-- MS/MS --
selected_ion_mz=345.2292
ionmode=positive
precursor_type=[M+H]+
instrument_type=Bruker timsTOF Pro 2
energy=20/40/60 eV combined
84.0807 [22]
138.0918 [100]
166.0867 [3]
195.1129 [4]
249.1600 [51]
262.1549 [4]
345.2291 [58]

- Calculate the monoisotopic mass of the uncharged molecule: 344.2212
- Candidate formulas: C14H31F3N4S (-0.7 ppm), C19H28N4O2 (+2.0 ppm), C17H33N2O3P (-2.8 ppm), C9H26F2N10O2 (+3.2 ppm), C18H32O6 (+5.9 ppm); 24 CHNOPSFCl formulas within 10 ppm
- Which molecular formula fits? C19H28N4O2
- Proposed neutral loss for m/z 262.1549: C5H9N
- What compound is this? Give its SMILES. Cc1cc(C)n(CC2CCCN2C(=O)C2CC(=O)N(CC3CC3)C2)n1
- Name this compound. 1-(cyclopropylmethyl)-4-{2-[(3,5-dimethyl-1H-pyrazol-1-yl)methyl]pyrrolidine-1-carbonyl}pyrrolidin-2-one
